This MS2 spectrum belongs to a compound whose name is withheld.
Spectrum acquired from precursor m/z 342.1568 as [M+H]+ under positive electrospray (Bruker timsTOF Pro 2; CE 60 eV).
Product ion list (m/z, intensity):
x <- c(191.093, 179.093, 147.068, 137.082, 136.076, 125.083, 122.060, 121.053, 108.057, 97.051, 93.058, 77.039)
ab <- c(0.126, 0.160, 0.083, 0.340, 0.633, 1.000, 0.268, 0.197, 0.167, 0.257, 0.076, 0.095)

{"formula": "C17H19N5O3", "smiles": "COc1ccc(N2CC(C(=O)N3CCCn4ncnc43)CC2=O)cc1"}
